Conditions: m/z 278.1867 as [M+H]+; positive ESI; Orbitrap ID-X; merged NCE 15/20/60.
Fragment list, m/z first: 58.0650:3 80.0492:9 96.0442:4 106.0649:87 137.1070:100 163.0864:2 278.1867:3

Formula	C15H23N3O2
Smiles	CC(c1ccccn1)N(C)C(=O)NCC1CCOCC1
